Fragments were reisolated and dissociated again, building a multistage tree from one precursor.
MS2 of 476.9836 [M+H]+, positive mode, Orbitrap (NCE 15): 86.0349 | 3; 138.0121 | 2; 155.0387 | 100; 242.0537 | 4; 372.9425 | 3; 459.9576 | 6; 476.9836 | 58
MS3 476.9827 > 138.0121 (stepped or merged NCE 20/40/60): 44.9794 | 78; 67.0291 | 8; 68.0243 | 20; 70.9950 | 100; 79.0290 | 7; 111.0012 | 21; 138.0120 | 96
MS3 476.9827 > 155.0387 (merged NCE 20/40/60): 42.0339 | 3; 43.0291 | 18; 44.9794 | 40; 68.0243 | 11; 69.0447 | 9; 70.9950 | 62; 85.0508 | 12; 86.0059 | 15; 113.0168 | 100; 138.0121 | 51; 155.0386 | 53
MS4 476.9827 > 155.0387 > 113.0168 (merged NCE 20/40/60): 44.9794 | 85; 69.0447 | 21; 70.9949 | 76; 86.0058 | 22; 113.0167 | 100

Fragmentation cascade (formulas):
C14H18BrN6O2S3+ -(C9H14BrN3O2S2)-> C5H4N3S+
C14H18BrN6O2S3+ -(C9H11BrN2O2S2)-> C5H7N4S+ -(CH2N2)-> C4H5N2S+
Formula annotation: C14H17BrN6O2S3. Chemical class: Benzene and substituted derivatives / Benzenesulfonamides. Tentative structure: s1cc(CSCCN=CNS(=O)(=O)c2ccc(Br)cc2)nc1N=C(N)N. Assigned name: Ebrotidine.
